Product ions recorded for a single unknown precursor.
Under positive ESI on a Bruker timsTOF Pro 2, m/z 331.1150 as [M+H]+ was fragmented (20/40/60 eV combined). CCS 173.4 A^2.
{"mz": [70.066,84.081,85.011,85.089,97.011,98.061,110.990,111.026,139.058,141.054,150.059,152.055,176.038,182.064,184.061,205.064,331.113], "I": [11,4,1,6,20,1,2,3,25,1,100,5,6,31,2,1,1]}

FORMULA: C14H22N2O3S2
SMILES: CC1CN(C(=O)NCC(C)(C)c2cccs2)CCS1(=O)=O
